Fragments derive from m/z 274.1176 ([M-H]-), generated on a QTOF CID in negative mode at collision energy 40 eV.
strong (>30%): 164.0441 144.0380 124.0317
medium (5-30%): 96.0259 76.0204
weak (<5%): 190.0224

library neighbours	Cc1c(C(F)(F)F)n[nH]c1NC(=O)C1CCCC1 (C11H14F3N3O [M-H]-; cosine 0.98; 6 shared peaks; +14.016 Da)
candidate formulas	C12H16F3N3O (+1.2 ppm), C11H21ClF3NO (-5.5 ppm), C14H17N3O3 (-7.7 ppm); 16 CHNOPSFCl formulas within 10 ppm
formula	C12H16F3N3O
fragments	164.0441 C5H5F3N3-; 144.0380 C5H4F2N3-; 124.0317 C5H3FN3-
smiles	C1CC1C(C)CC(=O)Nc1[nH]nc(C(F)(F)F)c1C
